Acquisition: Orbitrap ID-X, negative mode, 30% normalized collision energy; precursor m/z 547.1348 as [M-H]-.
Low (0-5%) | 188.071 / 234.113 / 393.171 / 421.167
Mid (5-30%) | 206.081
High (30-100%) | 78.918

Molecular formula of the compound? C28H29BrN4O3
What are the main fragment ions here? 393.171 C25H21N4O-; 78.918 Br-
Diagnostic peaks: 78.918 = bromide
Proposed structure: CCOC(=O)C(Cc1ccc(Nc2nccc3ccncc23)cc1)NC1=C(Br)C(=O)C12CCCCC2
Compound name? Zaurategrast ethyl ester
